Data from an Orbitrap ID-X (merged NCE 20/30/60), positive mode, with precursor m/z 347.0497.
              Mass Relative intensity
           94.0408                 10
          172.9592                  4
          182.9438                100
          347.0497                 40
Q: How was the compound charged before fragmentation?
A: [M+H]+
Q: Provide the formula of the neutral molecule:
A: C15H15BrN4O
Q: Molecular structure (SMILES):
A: O=C(c1ccccc1Br)N1CCN(c2ncccn2)CC1
